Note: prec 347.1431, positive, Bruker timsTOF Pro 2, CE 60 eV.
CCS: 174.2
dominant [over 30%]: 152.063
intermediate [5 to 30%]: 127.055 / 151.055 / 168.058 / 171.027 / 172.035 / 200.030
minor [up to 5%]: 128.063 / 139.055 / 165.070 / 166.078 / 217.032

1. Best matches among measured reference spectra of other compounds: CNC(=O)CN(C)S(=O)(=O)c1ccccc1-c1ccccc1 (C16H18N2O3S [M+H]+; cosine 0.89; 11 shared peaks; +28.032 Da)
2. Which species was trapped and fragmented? [M+H]+
3. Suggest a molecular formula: C18H22N2O3S
4. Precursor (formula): C18H23N2O3S+
5. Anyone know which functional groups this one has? amide; sulfonamide; benzene ring
6. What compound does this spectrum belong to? N-ethyl-2-{N-ethyl[1,1'-biphenyl]-2-sulfonamido}acetamide
7. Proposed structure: CCNC(=O)CN(CC)S(=O)(=O)c1ccccc1-c1ccccc1
